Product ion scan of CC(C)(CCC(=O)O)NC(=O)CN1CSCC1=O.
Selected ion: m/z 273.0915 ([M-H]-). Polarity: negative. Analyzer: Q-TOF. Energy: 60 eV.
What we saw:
          mz        Abund   annotation
    130.0864           41    C6H12NO2-
    129.9949            4    C4H4NO2S-
    112.0755           14     C6H10NO-
    102.0007           38     C3H4NOS-
     98.0109            3    C3H2N2O2-
     96.0447           21      C5H6NO-
     90.0007          100     C2H4NOS-
     83.0249           23     C3H3N2O-
     82.9852            4
     82.9823           11
     81.9746           87        C3NS-
     72.9743           77       C2HOS-
Ion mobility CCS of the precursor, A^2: 160.7
